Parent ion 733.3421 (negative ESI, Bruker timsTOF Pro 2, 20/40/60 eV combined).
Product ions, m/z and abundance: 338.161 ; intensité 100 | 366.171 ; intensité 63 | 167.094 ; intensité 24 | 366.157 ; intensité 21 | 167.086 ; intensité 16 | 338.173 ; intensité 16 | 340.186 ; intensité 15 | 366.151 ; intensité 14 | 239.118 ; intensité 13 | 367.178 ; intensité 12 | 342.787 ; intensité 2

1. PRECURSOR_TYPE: [2M-H]-
2. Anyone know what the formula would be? C18H21N7O2
3. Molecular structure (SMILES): CCc1ccccc1-n1cc(C(=O)N2CCCC(c3nc(=O)[nH][nH]3)C2)nn1
